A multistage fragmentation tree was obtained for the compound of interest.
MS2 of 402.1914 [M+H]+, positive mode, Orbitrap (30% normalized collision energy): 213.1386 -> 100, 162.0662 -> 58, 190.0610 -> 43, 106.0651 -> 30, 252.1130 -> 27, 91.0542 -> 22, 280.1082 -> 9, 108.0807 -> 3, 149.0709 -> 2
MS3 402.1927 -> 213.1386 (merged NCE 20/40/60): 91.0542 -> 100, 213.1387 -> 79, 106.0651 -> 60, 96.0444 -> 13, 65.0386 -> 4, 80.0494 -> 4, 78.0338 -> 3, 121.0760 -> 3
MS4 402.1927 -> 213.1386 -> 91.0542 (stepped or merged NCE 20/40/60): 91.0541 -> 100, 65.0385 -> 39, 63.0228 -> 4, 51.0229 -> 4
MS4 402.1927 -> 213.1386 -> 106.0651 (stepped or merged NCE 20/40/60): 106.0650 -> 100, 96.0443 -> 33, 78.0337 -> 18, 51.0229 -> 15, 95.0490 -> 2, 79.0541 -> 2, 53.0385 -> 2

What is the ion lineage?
C23H24N5O2+ -(C9H7N3O2)-> C14H17N2+ -(C7H10N2)-> C7H7+
C23H24N5O2+ -(C9H7N3O2)-> C14H17N2+ -(C7H9N)-> C7H8N+
Which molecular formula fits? C23H23N5O2. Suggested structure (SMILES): Cc1nc2cc[nH]n2c(=O)c1CC(=O)N(Cc1ccccc1)C(C)c1ccccn1.
